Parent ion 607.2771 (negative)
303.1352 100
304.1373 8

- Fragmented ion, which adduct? [2M-H]-
- State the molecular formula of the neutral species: C16H20N2O4
- Which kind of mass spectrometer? Bruker timsTOF Pro 2
- CE: 20 eV
- Collision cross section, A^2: 231.5
